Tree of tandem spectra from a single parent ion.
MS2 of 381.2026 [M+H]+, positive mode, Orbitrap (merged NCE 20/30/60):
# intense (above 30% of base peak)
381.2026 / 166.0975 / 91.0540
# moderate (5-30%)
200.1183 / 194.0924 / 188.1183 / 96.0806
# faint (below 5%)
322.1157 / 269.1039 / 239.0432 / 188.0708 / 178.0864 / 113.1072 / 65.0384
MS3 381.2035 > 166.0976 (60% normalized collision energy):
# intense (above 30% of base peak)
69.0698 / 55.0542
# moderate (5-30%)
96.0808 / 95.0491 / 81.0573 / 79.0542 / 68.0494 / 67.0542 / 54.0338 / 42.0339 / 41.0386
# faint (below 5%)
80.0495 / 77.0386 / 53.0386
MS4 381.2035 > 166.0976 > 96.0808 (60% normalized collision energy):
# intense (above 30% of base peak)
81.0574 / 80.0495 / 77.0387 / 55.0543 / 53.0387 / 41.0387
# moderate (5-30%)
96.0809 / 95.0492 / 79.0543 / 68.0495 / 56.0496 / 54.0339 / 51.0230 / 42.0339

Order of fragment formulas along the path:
C20H25N6O2+ -(C12H13N3O)-> C8H12N3O+
1. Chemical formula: C20H24N6O2
2. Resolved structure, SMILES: Cc1cc(NC(=O)Cn2nc3n(c2=O)CCCCC3)n(Cc2ccccc2)n1
